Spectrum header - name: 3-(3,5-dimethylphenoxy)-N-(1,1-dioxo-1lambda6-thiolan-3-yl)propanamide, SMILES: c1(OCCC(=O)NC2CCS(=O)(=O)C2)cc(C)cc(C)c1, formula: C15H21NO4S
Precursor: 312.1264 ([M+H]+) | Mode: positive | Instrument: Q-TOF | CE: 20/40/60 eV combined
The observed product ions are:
data:
  79.0547: 7  # C6H7+
  105.0702: 37  # C8H9+
  107.0860: 6  # C8H11+
  119.0167: 6  # C4H7O2S+
  123.0812: 12  # C8H11O+
  135.0810: 45  # C9H11O+
  177.0921: 100  # C11H13O2+
  312.1276: 7  # C15H22NO4S+
CCS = 182.8
